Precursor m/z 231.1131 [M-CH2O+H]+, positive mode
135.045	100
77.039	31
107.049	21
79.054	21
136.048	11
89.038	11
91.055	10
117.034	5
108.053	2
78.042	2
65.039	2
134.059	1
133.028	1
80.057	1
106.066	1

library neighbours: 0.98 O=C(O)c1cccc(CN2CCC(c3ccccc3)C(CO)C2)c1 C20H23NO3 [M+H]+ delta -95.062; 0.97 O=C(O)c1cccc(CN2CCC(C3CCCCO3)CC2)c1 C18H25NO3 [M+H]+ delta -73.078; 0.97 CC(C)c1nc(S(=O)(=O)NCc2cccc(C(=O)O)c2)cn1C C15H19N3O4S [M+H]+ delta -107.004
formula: C14H16N2O3
precursor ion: C13H15N2O2+
fragments: 135.045 C8H7O2+; 107.049 C7H7O+; 77.039 C6H5+
diagnostic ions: 77.039 = phenyl
smiles: CC1CCC(C(=O)N2CC(=O)Nc3ccccc32)O1
instrument: Bruker timsTOF Pro 2
collision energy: 40 eV
ccs: 152.6
